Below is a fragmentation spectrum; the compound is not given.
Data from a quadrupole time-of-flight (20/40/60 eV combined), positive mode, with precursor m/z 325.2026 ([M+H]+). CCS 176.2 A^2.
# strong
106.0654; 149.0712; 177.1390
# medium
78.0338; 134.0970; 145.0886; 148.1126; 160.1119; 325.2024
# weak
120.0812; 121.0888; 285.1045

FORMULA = C19H24N4O
GROUPS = aniline nitrogen, urea, benzene ring, pyridine
SMILES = CC1CN(C)c2ccccc2CN1C(=O)NCCc1ccccn1
